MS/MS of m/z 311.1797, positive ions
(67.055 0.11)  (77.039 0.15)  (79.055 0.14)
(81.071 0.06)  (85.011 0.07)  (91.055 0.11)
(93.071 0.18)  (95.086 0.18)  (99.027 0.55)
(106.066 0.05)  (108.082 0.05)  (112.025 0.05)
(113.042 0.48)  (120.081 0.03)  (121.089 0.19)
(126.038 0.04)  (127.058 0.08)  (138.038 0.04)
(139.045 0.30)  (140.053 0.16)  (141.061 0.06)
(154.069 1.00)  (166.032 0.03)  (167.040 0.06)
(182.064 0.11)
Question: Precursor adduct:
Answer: [M+H]+
Question: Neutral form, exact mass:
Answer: 310.1715
Question: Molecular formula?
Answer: C16H26N2O2S
Question: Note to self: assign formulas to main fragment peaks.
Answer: 154.069 C8H12NS+, 140.053 C7H10NS+, 139.045 C7H9NS+, 121.089 C8H11N+, 95.086 C7H11+, 93.071 C7H9+, 79.055 C6H7+, 77.039 C6H5+
Question: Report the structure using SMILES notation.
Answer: Cc1sc(CC(=O)NC2CCC(CO)CC2)nc1C(C)C
Question: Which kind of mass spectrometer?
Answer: Bruker timsTOF Pro 2
Question: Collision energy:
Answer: 60 eV
Question: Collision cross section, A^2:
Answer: 184.9
